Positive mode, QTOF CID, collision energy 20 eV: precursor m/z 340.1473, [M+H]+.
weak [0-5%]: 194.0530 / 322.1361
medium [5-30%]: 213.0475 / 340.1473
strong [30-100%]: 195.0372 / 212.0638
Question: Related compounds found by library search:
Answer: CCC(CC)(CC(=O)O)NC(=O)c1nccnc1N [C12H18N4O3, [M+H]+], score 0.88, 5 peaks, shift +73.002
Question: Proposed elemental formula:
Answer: C16H19F2N3O3
Question: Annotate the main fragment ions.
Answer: 322.1361 C16H18F2N3O2+; 212.0638 C9H8F2N3O+; 195.0372 C9H5F2N2O+
Question: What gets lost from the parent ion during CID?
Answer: H2O (water) to 322.1361
Question: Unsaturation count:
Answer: 8
Question: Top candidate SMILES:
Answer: O=C(NC1(CCO)CCOCC1)c1cccc2[nH]c(C(F)F)nc12
